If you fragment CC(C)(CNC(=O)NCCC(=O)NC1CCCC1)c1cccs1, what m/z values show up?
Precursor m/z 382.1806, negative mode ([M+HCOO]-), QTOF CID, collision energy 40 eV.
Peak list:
ProductMz	intensity	annotation
138.0913	1.00	C8H12NO-
155.1203	0.61	C8H15N2O-
197.0737	0.27
197.0765	0.26	C9H13N2OS-
126.0915	0.24	C7H12NO-
Collision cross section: 193.6
